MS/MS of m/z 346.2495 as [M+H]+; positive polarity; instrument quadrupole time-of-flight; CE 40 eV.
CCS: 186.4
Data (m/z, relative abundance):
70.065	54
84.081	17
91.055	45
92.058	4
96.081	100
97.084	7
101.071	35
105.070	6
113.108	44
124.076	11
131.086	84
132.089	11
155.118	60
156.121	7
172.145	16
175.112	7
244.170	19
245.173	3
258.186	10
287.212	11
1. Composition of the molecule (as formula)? C20H31N3O2
2. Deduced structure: CNC(=O)CN1CCC(NC(=O)CC(C)CCc2ccccc2)CC1
